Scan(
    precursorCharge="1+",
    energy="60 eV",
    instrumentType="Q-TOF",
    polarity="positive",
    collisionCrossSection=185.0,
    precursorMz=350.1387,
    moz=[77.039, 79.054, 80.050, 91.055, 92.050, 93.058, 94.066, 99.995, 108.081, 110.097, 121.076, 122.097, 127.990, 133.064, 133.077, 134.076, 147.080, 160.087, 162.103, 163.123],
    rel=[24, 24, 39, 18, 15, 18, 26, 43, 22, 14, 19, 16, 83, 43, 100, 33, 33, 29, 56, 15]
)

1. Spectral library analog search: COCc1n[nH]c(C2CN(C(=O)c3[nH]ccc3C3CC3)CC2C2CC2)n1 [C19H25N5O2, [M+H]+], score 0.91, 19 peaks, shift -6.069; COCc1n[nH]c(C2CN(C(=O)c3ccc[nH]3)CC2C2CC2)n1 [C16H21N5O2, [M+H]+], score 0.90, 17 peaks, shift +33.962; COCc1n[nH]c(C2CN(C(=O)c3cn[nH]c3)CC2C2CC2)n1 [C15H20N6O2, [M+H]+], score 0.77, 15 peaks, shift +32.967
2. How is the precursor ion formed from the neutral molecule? [M+H]+
3. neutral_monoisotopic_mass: 349.1306
4. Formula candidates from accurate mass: C12H21FN5O4P (-0.3 ppm), C16H20ClN5O2 (+2.5 ppm), C8H25Cl2N9S (-4.7 ppm), C15H21F2NO6 (-6.5 ppm), C12H22F3NO7 (-9.8 ppm); 72 CHNOPSFCl formulas within 10 ppm
5. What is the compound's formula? C16H20ClN5O2
6. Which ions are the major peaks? 162.103 C9H12N3+, 133.077 C8H9N2+, 127.990 C5H3ClNO+, 99.995 C4H3ClN+, 80.050 C5H6N+
7. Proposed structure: COCc1n[nH]c(C2CN(C(=O)c3cc(Cl)c[nH]3)CC2C2CC2)n1
